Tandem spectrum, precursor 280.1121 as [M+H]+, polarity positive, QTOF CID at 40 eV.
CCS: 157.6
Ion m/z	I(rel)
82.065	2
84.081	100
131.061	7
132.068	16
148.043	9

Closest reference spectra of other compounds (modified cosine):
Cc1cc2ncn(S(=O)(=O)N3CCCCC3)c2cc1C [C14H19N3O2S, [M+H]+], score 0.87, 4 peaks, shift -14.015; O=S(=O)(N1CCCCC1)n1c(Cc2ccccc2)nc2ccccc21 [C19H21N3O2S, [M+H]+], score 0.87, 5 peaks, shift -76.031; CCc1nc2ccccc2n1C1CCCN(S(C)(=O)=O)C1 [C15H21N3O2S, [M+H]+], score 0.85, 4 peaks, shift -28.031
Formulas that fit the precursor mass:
C13H17N3O2S (+2.4 ppm), C11H22NO3PS (-3.5 ppm), C10H15F2N3O4 (+6.3 ppm), C8H17F4N3OS (+7.1 ppm), C7H17ClF3N5O (-9.1 ppm); 24 CHNOPSFCl formulas within 10 ppm
Write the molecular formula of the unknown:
C13H17N3O2S
Assigned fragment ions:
148.043 C5H10NO2S+; 132.068 C8H8N2+; 131.061 C8H7N2+; 84.081 C5H10N+
Key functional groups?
sulfonamide, benzene ring, piperidine, imidazole
What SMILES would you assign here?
Cc1nc2ccccc2n1S(=O)(=O)N1CCCCC1
